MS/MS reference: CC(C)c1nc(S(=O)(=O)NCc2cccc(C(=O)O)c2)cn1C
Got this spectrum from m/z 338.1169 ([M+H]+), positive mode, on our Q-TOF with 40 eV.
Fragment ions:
77.039:46[C6H5+] 79.055:34[C6H7+] 106.066:21[C7H8N+] 107.050:48[C7H7O+] 123.092:24[C7H11N2+] 124.100:26[C7H12N2+] 134.061:58[C8H8NO+] 135.045:999[C8H7O2+] 187.054:30[C7H11N2O2S+] 243.113:28
Ion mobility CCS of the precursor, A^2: 171.2
